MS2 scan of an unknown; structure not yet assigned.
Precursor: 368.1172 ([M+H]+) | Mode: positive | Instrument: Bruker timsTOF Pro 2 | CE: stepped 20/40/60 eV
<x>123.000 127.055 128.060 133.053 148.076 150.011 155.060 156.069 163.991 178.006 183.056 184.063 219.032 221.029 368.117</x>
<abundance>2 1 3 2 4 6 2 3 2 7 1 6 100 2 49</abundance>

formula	C20H18ClN3O2
smiles	COc1ccc2c(c1)CCN2C(=O)c1cn(C)nc1-c1ccccc1Cl
